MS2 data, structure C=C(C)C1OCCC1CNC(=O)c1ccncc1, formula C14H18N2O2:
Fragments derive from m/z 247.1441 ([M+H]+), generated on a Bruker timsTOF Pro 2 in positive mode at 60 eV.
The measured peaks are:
78.0344/79 C5H4N+
79.0421/999 C5H5N+
80.0499/572 C5H6N+
93.0579/59 C6H7N+
95.0607/49 C5H7N2+
96.0448/113 C5H6NO+
105.0451/32 C6H5N2+
107.0373/27 C6H5NO+
117.0577/25 C8H7N+
119.0612/30 C7H7N2+
123.0558/72 C6H7N2O+
135.0556/25 C7H7N2O+
